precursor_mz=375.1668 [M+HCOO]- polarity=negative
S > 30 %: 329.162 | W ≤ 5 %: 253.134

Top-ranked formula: C17H22N4O3
Fragment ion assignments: 329.162 C17H21N4O3-
Translate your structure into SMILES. CC(NC(=O)Cn1cc(C2(O)CCOCC2)nn1)c1ccccc1
Instrument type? Orbitrap ID-X
CE: NCE 15%
